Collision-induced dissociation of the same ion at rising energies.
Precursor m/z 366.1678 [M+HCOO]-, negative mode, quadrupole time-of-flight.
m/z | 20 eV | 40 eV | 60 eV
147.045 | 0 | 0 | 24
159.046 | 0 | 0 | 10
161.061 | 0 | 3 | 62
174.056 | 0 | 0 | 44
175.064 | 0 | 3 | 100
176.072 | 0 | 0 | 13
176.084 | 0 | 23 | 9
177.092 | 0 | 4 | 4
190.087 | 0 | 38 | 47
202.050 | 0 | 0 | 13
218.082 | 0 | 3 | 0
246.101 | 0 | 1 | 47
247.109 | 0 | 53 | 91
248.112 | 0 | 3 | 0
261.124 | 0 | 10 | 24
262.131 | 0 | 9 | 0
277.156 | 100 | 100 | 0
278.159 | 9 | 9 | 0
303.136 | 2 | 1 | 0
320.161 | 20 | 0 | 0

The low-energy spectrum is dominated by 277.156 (C15H21N2O3-), the high-energy spectrum by 175.064 (C10H9NO2-).
Top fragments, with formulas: 320.161 C16H22N3O4-, 277.156 C15H21N2O3-, 261.124 C14H17N2O3-, 247.109 C13H15N2O3-, 190.087 C11H12NO2-, 176.072 C10H10NO2-, 175.064 C10H9NO2-, 174.056 C10H8NO2-. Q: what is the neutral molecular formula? C16H23N3O4. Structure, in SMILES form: C=CCc1cc(CNC(=O)C(C)NC(N)=O)cc(OC)c1OC.
